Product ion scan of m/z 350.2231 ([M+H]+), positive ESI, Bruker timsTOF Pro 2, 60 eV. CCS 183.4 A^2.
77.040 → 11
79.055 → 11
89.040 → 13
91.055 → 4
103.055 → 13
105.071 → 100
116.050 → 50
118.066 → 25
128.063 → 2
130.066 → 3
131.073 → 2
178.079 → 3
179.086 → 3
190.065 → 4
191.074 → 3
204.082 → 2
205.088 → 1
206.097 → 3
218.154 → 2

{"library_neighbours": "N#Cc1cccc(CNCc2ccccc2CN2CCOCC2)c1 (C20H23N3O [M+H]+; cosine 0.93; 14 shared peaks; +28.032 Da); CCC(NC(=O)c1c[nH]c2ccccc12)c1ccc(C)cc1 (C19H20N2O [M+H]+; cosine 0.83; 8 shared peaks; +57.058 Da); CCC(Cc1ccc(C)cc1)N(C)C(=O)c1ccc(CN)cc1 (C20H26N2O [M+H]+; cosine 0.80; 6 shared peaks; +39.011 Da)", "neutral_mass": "349.2154", "formula": "C22H27N3O", "smiles": "CC1CN(Cc2ccccc2CNCc2cccc(C#N)c2)CC(C)O1"}
